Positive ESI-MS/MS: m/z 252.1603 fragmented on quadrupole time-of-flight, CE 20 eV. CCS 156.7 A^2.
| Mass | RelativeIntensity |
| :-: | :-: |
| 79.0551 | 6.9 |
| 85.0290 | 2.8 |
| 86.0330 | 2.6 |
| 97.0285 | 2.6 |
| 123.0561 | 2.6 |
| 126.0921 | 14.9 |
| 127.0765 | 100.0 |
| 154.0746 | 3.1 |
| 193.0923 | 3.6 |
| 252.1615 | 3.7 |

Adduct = [M+H-NH3]+
Precursor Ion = C14H22NO3+
Fragments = 127.0765 C7H11O2+; 126.0921 C7H12NO+; 79.0551 C6H7+
Formula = C14H24N2O3
Rdbe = 4
Smiles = NC(=O)C1CCCC(NC(=O)CCC2CCCO2)C1
